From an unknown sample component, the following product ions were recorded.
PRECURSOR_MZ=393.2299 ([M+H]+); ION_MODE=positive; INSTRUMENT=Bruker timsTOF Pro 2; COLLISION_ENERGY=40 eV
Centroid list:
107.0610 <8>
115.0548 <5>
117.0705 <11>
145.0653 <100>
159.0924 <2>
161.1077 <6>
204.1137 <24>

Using [M+H]+, the arithmetic 393.2299 - 1.0073 gives 392.2226 Da for M.
The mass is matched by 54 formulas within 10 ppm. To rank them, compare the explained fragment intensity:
C20H29FN4O3 +0.6 ppm, 96%
C23H28N4O2 +3.6 ppm, 96%
C20H32N4O2S -5.0 ppm, 96%
C13H26F2N10O2 +4.6 ppm, 95%
C10H27F3N10O3 +1.7 ppm, 83%
Equal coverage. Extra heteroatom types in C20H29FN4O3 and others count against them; C23H28N4O2 stands (+3.6 ppm, RDBE 12).
Candidate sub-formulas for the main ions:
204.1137 C11H14N3O+, loss of C12H15NO
161.1077 C10H13N2+, loss of C13H16N2O2
145.0653 C10H9O+, loss of C13H20N4O
117.0705 C9H9+, loss of C14H20N4O2
107.0610 C6H7N2+, loss of C17H22N2O2
Here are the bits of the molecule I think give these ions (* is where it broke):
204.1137 *C(=O)NC1CCN(c2ccccn2)CC1
161.1077 *C1CCN(c2ccccn2)CC1
145.0653 *C(C)c1cc2ccccc2o1
Annotated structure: 3-[1-(1-benzofuran-2-yl)ethyl]-3-ethyl-1-[1-(pyridin-2-yl)piperidin-4-yl]urea (C23H28N4O2), CCN(C(=O)NC1CCN(c2ccccn2)CC1)C(C)c1cc2ccccc2o1
Closely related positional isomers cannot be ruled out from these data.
